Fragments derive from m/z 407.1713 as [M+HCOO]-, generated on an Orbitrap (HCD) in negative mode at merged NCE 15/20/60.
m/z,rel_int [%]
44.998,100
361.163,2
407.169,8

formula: C20H26O6
name: Montanin d
smiles: C1(C)CC(O)C23COC2(CO)CCCC3C12CC(c1ccoc1)OC2=O
main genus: Teucrium
